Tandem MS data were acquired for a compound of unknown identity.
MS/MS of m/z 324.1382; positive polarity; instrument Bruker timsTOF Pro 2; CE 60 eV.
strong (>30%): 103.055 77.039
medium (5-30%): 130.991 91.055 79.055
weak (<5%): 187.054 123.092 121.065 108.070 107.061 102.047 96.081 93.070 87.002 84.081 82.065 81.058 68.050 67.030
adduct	[M+H]+
formula	C15H21N3O3S
smiles	CC(C)Cn1cnc(S(=O)(=O)NC(CO)c2ccccc2)c1
name	N-(2-hydroxy-1-phenylethyl)-1-(2-methylpropyl)-1H-imidazole-4-sulfonamide
